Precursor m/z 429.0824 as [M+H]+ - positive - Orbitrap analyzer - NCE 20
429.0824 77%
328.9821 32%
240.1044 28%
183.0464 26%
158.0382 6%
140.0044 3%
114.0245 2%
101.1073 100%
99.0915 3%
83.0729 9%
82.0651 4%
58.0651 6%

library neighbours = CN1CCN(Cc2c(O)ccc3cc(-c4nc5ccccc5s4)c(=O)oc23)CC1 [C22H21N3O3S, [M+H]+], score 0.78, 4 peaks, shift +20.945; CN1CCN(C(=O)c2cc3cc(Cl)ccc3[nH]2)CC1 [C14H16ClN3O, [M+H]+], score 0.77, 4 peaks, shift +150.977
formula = C17H21ClN4O3S2
fragments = 328.9821 C12H10ClN2O3S2+, 101.1073 C5H13N2+, 83.0729 C5H9N+
class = Benzenoids > Benzene and substituted derivatives > Benzenesulfonamides
smiles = O=S(=O)(Nc1nc(CC(=O)N2CCN(C)CC2)cs1)c1cccc(Cl)c1C
